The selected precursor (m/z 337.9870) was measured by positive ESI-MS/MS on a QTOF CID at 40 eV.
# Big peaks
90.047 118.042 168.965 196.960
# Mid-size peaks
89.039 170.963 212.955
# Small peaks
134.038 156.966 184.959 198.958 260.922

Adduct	[M+H]+
Precursor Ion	C11H14BrFNO3S+
Fragments	196.960 C8H6BrO+, 168.965 C7H6Br+, 118.042 C8H6O+
Formula	C11H13BrFNO3S
Smiles	O=S(=O)(NCCCF)c1cc(Br)cc2c1OCC2
